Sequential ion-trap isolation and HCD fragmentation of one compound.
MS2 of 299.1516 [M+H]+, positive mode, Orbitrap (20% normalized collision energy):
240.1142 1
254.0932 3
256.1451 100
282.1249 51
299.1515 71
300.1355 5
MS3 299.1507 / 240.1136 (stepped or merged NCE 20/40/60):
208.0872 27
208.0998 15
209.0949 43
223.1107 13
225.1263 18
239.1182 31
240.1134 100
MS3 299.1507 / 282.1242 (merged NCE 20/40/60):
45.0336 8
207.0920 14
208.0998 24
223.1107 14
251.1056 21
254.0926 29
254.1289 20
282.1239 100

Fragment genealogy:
C16H19N4O2+, minus C2H5NO gives C14H14N3O+
C16H19N4O2+, minus H3N gives C16H16N3O2+
What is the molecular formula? C16H18N4O2
Canonical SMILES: COCc1cncc(-c2cnc3c(c2)CCCN3C(N)=O)c1
Identify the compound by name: 6-)5-(methoxymethyl)pyridin-3-yl(-3,4-dihydro-2H-1,8-naphthyridine-1-carboxamide
